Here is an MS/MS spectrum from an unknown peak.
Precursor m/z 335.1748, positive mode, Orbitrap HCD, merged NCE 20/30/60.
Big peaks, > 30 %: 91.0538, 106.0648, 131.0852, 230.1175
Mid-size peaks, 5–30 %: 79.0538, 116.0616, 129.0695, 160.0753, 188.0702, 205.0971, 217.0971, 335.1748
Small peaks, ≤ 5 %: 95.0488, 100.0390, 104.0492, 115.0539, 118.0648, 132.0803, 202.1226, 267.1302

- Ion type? [M+H]+
- Which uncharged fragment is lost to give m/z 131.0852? C11H12N2O2
- Empirical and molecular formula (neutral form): C21H22N2O2
- Functional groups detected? amide; lactam; benzene ring
- Connectivity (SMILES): O=C(NCC1CC1c1ccccc1)C1CC(=O)N(c2ccccc2)C1
